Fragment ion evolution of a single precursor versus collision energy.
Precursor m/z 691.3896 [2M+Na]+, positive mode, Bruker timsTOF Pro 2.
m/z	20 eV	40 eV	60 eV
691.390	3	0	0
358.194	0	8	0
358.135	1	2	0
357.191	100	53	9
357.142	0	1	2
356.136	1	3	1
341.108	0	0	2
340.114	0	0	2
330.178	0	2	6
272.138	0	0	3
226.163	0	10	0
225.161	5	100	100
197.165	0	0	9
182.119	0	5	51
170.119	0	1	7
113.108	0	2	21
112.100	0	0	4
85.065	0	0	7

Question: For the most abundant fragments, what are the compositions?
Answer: 357.191 C17H26N4NaO3+, 182.119 C10H16NO2+, 113.108 C6H13N2+
Question: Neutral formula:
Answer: C17H26N4O3
Question: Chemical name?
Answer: 1-[(5-cyclopropyl-1,2,4-oxadiazol-3-yl)methyl]-4-[(2S,3R)-3-methyloxolane-2-carbonyl]-1,4-diazepane
Question: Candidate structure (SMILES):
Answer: CC1CCOC1C(=O)N1CCCN(Cc2noc(C3CC3)n2)CC1
